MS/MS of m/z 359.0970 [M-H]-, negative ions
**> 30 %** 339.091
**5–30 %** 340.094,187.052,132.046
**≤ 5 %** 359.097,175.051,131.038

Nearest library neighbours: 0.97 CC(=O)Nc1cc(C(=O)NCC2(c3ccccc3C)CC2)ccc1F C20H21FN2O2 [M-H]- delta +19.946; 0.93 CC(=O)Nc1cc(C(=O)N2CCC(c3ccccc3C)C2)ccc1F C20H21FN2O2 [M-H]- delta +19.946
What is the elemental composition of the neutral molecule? C19H18ClFN2O2
Precursor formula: C19H17ClFN2O2-
List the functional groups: amide, benzene ring, aryl fluoride, aryl chloride
Which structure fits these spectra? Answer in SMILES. CC(=O)Nc1cc(C(=O)NCC2(c3cccc(Cl)c3)CC2)ccc1F
Which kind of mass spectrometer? Bruker timsTOF Pro 2
CE: stepped 20/40/60 eV
Collision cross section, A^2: 193.7
